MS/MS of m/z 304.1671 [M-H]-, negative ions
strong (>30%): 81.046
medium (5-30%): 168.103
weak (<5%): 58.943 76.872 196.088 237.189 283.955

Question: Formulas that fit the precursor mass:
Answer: C16H23N3O3 (+1.4 ppm), C14H25F2N3S (+2.1 ppm), C13H24FN3O4 (-2.3 ppm), C9H20FN9O2 (+6.5 ppm); 15 CHNOPSFCl formulas within 10 ppm
Question: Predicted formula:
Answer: C16H23N3O3
Question: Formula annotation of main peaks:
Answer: 168.103 C9H14NO2-; 81.046 C4H5N2-
Question: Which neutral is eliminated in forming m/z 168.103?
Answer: C7H8N2O
Question: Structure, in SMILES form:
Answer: Cc1cnn(CCC(=O)N2CCC(C(=O)O)C3CCCC32)c1
Question: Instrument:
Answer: Bruker timsTOF Pro 2
Question: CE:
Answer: 60 eV
Question: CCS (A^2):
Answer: 185.1
